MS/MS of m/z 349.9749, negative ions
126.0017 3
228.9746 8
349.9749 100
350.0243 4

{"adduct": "[M-H]-", "formula": "C14H8BrF2N3O", "instrument": "Orbitrap ID-X", "collision_energy": "20% (normalized)"}
